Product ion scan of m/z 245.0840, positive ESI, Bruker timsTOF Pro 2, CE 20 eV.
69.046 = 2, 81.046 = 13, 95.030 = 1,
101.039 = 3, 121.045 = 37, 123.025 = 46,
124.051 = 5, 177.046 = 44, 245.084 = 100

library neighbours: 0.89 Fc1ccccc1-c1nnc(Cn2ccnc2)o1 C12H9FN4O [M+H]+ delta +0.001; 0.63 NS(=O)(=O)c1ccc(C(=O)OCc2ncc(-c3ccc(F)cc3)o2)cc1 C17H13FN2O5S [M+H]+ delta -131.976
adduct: [M+H]+
candidate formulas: C11H16O4S (-0.8 ppm), C9H10F2N4O2 (-1.9 ppm), C12H9FN4O (+2.8 ppm), C12H12N4S (-6.3 ppm), C8H15ClF2N2O2 (-9.4 ppm); 22 CHNOPSFCl formulas within 10 ppm
formula: C12H9FN4O
smiles: Fc1cccc(-c2nnc(Cn3ccnc3)o2)c1
